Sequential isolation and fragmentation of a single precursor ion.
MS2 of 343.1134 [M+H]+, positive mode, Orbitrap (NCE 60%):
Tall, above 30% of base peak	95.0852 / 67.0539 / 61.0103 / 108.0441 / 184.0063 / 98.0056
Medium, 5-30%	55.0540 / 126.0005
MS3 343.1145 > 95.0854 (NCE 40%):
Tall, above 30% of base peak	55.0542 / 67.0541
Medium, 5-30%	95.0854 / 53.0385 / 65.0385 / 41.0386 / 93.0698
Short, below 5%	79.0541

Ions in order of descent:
C15H23N2O3S2+ -(C8H12N2O3S2)-> C7H11+
Question: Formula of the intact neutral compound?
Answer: C15H22N2O3S2
Question: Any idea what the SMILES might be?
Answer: c1ccnc(C(=O)NC2CCC(CSC)CC2)c1S(C)(=O)=O
